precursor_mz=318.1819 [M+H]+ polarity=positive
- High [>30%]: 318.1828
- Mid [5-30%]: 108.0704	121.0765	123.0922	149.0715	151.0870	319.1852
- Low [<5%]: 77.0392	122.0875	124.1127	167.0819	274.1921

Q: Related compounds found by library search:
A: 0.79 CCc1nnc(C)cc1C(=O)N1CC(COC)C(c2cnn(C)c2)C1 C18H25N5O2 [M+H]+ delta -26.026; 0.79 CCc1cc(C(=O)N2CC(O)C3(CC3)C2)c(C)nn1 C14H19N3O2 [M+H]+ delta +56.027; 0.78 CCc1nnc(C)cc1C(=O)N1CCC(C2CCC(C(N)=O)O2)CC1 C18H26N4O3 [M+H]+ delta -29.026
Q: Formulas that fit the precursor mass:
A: C8H25FN7O3P (+1.8 ppm), C17H23N3O3 (+2.2 ppm), C15H25F2N3S (+2.8 ppm), C13H27F3NO2P (+4.6 ppm), C12H21F2N7O (-9.3 ppm); 22 CHNOPSFCl formulas within 10 ppm
Q: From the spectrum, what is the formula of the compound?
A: C17H23N3O3
Q: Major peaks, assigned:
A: 274.1921 C16H24N3O+, 151.0870 C8H11N2O+, 149.0715 C8H9N2O+, 124.1127 C8H14N+, 123.0922 C7H11N2+, 121.0765 C7H9N2+, 108.0704 C6H8N2+
Q: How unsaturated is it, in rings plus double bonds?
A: 8
Q: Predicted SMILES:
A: c1(CC)nnc(C)cc1C(=O)N1C(C(=O)O)CC2CCCCC21
Q: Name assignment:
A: 1-(3-ethyl-6-methylpyridazine-4-carbonyl)-octahydro-1H-indole-2-carboxylic acid
Q: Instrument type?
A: Bruker timsTOF Pro 2
Q: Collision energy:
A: stepped 20/40/60 eV
Q: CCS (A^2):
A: 176.7
